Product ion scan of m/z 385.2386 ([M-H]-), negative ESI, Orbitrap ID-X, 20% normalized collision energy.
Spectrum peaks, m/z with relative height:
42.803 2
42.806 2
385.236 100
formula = C24H34O4
